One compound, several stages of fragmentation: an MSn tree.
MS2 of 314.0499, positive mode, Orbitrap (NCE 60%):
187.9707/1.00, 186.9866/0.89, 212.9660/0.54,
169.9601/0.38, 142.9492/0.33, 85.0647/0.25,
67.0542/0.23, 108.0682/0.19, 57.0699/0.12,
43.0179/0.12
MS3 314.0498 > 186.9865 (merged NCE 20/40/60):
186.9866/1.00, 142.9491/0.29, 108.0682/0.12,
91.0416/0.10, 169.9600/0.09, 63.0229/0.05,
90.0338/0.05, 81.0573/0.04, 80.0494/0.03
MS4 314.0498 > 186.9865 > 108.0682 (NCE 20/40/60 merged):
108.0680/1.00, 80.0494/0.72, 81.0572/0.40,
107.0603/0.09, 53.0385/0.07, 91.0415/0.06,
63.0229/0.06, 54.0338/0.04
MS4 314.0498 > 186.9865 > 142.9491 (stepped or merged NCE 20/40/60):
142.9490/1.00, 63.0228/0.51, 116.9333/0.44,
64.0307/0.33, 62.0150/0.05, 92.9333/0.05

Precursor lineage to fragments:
C12H17BrN3O2+ -(C6H9NO2)-> C6H8BrN2+ -(Br)-> C6H8N2+
C12H17BrN3O2+ -(C6H9NO2)-> C6H8BrN2+ -(CH4N2)-> C5H4Br+
{"adduct": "[M+H]+", "formula": "C12H16BrN3O2", "smiles": "Cc1nc(NC(=O)NCC2CCCO2)ccc1Br"}
